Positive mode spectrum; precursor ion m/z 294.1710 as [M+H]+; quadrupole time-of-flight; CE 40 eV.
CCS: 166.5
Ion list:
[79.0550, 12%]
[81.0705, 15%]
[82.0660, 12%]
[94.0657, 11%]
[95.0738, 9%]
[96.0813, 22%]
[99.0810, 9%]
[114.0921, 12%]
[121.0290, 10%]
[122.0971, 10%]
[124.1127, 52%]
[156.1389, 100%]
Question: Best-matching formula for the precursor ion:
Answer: C16H24NO4+
Question: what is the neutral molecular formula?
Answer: C16H23NO4
Question: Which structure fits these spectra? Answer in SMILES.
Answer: COCC1CCN(CCOc2ccccc2C(=O)O)CC1
